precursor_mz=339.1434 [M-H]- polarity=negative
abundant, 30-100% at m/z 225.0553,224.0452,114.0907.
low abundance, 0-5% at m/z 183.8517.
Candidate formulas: C16H19F3N4O (-1.2 ppm), C13H26ClFN4OS (+2.0 ppm), C15H23F3O5 (+2.7 ppm); 54 CHNOPSFCl formulas within 10 ppm
Molecular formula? C16H19F3N4O
Which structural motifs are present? amide; benzene ring; trifluoromethyl
What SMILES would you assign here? CC(C(=O)NC(c1cccc(C(F)(F)F)c1)c1nnc[nH]1)C(C)C
MS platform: Bruker timsTOF Pro 2
CE: 40 eV
CCS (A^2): 199.3
